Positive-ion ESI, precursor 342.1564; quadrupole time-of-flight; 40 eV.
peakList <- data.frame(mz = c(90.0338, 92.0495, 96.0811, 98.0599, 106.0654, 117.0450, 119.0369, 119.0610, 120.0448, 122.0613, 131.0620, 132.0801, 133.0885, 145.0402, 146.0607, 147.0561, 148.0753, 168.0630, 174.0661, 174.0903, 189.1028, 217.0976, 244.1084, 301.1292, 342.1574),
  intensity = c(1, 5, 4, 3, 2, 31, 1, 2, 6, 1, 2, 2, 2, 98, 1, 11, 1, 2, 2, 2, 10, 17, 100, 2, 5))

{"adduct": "[M+H]+", "formula": "C17H19N5O3", "smiles": "Cc1noc(CC2(O)CCCN(C(=O)c3ccc4cncn4c3)C2)n1", "name": "1-{imidazo[1,5-a]pyridine-6-carbonyl}-3-[(3-methyl-1,2,4-oxadiazol-5-yl)methyl]piperidin-3-ol"}
